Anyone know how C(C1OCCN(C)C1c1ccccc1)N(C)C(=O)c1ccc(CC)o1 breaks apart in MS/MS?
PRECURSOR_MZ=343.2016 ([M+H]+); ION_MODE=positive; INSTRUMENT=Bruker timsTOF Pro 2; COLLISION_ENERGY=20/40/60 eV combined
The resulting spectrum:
| m/z | rel. int. |
|---|---|
| 123.0449 | 100 |
| 343.2027 | 28 |
| 190.1235 | 23 |
| 166.0871 | 15 |
| 188.1077 | 2 |
Ion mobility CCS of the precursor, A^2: 186.0
